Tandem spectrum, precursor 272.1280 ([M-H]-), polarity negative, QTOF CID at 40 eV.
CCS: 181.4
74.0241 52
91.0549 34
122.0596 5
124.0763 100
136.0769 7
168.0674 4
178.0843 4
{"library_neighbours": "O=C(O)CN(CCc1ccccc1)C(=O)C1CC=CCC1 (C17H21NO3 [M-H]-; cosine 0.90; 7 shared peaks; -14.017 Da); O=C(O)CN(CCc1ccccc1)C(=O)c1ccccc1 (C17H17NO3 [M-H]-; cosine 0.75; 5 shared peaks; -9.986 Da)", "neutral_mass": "273.1365", "candidate_formulas": "C10H20N5O2P (-0.7 ppm), C9H16FN7O2 (+1.2 ppm), C11H20ClN5O (-1.3 ppm), C16H19NO3 (-4.5 ppm), C7H21FN5O3P (-4.9 ppm); 16 CHNOPSFCl formulas within 10 ppm", "formula": "C16H19NO3", "fragments": "124.0763 C7H10NO-; 91.0549 C7H7-; 74.0241 C2H4NO2-", "diagnostic_ions": "74.0241 = glycinate", "smiles": "O=C(O)CN(CCc1ccccc1)C(=O)C1CC=CC1"}
